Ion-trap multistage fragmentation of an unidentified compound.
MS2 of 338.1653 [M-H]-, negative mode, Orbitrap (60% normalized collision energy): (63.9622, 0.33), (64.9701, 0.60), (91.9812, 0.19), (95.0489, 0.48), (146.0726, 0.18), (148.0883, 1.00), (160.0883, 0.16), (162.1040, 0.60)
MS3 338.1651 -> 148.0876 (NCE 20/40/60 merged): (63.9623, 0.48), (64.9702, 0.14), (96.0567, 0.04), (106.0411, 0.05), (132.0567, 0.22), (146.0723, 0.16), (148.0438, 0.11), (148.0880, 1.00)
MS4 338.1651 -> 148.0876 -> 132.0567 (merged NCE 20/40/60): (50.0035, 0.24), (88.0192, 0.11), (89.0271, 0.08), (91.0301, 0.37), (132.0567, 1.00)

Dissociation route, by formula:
C15H24N5O2S- -(C7H14N2O2S)-> C8H10N3- -(CH4)-> C7H6N3-
Formula	C15H25N5O2S
Smiles	Cc1nc(C2CN(S(=O)(=O)N3CCCCC3)CC2C2CC2)n[nH]1
